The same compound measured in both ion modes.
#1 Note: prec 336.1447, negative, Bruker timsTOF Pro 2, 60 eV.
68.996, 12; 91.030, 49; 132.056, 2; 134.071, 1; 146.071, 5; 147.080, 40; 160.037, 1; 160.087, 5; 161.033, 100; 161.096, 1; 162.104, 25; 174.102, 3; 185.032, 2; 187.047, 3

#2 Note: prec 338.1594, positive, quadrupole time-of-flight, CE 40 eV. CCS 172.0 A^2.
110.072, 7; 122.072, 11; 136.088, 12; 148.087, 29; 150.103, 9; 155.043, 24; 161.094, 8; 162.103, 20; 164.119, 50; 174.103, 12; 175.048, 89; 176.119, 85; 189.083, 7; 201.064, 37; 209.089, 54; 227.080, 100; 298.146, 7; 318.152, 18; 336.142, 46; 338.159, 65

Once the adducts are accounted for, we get 337.1520 from 336.1447 as [M-H]-, 337.1521 from 338.1594 as [M+H]+.
Based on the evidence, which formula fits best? C16H18F3N5
Label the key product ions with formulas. from the [M+H]+ precursor, 227.080 C11H10F3N2+; 209.089 C11H11F2N2+; 176.119 C10H14N3+; 175.048 C7H6F3N2+; 164.119 C9H14N3+
Report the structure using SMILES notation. c1ccc(N2CCC(c3n[nH]c(C4CC4)n3)CC2)nc1C(F)(F)F
Name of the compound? 2-[4-(5-cyclopropyl-1H-1,2,4-triazol-3-yl)piperidin-1-yl]-6-(trifluoromethyl)pyridine
